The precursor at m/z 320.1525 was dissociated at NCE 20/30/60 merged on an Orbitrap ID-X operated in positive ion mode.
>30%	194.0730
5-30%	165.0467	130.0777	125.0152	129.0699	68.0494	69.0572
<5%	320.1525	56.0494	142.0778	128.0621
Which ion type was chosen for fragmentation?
[M+H]+
Can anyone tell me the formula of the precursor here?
C17H23ClN3O+
Annotate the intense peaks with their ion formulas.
194.0730 C11H13ClN+, 165.0467 C10H10Cl+, 130.0777 C10H10+
Proposed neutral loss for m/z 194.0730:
C6H10N2O
Proposed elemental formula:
C17H22ClN3O
In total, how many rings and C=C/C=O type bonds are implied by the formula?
8
Q: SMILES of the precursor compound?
CC(C)(C)c1nnc(CN2CCCC2c2ccccc2Cl)o1
